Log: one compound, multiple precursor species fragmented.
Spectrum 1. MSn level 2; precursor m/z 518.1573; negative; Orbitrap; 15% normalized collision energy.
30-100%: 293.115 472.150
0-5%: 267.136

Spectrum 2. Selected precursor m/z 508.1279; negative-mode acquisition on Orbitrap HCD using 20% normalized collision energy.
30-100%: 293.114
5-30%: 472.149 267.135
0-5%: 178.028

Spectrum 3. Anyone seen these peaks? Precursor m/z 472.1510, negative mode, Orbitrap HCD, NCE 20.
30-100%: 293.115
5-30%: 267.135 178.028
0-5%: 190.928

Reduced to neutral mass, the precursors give 473.1591 from 518.1573 as [M+HCOO]-, 473.1585 from 508.1279 as [M+Cl]-, 473.1583 from 472.1510 as [M-H]-.
formula: C22H19F4N7O
fragments: from the [M-H]- precursor, 267.135 C14H15N6-
class: Azoles / Pyrazoles
smiles: CC(C)n1nc(-c2ccc(NC(=O)Nc3cc(C(F)(F)F)ccc3F)cc2)c2c(N)ncnc21
name: AD80
